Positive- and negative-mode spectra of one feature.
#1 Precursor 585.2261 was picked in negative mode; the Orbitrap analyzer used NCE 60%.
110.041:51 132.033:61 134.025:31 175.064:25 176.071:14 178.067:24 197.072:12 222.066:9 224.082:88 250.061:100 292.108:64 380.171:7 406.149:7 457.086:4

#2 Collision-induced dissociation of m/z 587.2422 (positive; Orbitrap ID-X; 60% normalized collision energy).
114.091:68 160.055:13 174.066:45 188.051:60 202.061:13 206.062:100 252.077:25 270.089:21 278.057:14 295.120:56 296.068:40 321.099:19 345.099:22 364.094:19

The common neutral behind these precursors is 586.2334 from 585.2261 as [M-H]-, 586.2349 from 587.2422 as [M+H]+.
1. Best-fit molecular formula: C31H31FN6O5
2. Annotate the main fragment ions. from the [M-H]- precursor, 292.108 C17H14N3O2-, 250.061 C14H8N3O2-, 224.082 C13H10N3O-, 134.025 C7H4NO2-, 110.041 C6H5FN-
3. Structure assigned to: Tyrosine kinase inhibitor
4. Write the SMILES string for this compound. O=C(NCCN1CCOCC1)c1cc2c(Oc3ccc(NC(=O)C4(C(=O)Nc5ccc(F)cc5)CC4)cc3)ccnc2[nH]1
